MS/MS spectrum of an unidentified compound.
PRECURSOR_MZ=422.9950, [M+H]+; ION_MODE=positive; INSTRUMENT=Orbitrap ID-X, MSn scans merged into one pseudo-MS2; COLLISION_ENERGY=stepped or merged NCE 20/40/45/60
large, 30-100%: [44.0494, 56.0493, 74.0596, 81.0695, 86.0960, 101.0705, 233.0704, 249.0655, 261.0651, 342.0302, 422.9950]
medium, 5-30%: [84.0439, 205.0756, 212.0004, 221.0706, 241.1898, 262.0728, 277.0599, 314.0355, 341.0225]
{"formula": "C16H10N2O8S2", "smiles": "O=C1C(c2[nH]c3ccc(S(=O)(=O)O)cc3c2O)=Nc2ccc(S(=O)(=O)O)cc21", "name": "Indigotindisulfonic acid"}
